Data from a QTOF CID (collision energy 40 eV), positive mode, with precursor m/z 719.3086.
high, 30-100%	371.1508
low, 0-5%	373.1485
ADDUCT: [2M+Na]+
FORMULA: C17H21FN4O3
